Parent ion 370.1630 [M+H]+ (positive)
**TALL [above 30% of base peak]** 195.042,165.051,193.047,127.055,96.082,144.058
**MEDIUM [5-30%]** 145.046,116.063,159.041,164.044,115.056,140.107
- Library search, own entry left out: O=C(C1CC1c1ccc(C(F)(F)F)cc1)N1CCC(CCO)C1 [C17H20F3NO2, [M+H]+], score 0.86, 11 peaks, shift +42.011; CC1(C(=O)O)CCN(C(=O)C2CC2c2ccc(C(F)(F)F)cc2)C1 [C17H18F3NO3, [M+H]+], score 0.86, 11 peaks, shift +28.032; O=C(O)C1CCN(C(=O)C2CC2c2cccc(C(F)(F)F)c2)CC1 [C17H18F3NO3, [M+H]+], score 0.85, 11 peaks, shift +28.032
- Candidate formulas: C19H22F3NO3 (+1.5 ppm), C17H19N7O3 (+2.1 ppm), C14H20F5N5O (-8.3 ppm); 66 CHNOPSFCl formulas within 10 ppm
- Formula: C19H22F3NO3
- Give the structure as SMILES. O=C(O)CCC1CCCN(C(=O)C2CC2c2ccc(C(F)(F)F)cc2)C1
- MS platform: Bruker timsTOF Pro 2
- Collision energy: 60 eV
- Collision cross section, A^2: 188.9
